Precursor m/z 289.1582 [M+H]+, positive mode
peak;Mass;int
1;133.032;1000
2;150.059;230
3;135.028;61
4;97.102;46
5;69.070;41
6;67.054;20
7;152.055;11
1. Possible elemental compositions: C13H24N2O3S (+0.6 ppm), C10H22F2N2O5 (+4.3 ppm), C10H23ClF2N4O (-6.7 ppm); 20 CHNOPSFCl formulas within 10 ppm
2. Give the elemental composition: C13H24N2O3S
3. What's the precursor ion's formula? C13H25N2O3S+
4. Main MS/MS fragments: 150.059 C5H12NO2S+; 133.032 C5H9O2S+; 97.102 C7H13+; 69.070 C5H9+
5. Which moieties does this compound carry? sulfone; urea
6. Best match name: 1-[(1,1-dioxo-1lambda6-thiolan-3-yl)methyl]-3-[(1-methylcyclopentyl)methyl]urea
7. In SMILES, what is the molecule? C1CCCC1(C)CNC(=O)NCC1CCS(=O)(=O)C1
8. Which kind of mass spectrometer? Bruker timsTOF Pro 2
9. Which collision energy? 40 eV
10. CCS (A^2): 171.7
